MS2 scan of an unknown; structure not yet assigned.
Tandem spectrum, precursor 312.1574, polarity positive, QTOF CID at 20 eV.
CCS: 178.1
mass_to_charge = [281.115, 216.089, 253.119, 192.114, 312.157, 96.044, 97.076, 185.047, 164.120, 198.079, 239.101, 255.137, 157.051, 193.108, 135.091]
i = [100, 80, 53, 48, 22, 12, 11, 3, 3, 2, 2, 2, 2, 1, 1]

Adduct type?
[M+H]+
From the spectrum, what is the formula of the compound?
C15H17N7O
Elucidated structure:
Cc1c(C2C(Nc3ccc(C#N)nn3)CC(=O)N2C)cnn1C
